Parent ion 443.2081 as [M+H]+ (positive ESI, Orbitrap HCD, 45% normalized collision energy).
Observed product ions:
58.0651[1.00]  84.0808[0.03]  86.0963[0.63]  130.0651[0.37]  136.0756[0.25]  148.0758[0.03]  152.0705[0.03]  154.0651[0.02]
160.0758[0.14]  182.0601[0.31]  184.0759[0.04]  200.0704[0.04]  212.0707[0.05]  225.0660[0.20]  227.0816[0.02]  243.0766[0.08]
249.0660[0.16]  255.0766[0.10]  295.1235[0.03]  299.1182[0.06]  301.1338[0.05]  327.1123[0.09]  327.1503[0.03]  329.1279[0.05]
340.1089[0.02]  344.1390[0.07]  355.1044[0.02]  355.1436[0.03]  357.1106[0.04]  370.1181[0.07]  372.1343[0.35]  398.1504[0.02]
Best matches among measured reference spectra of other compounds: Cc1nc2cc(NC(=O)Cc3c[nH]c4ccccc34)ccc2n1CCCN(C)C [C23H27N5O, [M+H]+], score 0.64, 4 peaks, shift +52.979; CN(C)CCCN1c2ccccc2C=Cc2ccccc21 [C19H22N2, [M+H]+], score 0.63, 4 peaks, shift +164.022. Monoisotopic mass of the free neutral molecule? 442.2005. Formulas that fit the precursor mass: C25H34Cl2F2 (+0.6 ppm), C26H26N4O3 (+0.8 ppm), C19H36Cl2N2O5 (+1.6 ppm), C21H35ClN4S2 (+3.7 ppm); 79 CHNOPSFCl formulas within 5 ppm. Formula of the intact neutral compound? C26H26N4O3. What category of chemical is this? Indoles and derivatives / N-alkylindoles. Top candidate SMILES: COc1ccc2c(c1)c(C1=C(c3c[nH]c4ccccc34)C(=O)NC1=O)cn2CCCN(C)C.
